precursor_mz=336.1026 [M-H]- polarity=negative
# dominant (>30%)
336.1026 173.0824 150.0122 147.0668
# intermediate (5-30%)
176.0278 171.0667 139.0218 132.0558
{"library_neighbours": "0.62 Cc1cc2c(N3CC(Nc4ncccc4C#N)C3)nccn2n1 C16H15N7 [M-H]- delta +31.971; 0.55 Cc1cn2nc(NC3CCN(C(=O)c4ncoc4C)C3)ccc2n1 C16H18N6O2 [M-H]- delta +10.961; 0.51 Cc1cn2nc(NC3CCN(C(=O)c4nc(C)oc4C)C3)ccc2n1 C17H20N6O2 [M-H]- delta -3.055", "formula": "C16H15N7S", "fragments": "173.0824 C9H9N4-; 150.0122 C6H4N3S-; 147.0668 C7H7N4-", "smiles": "Cc1cc(NC2CN(c3ncnc4ccsc34)C2)n2nccc2n1", "instrument": "Orbitrap ID-X", "collision_energy": "NCE 30"}
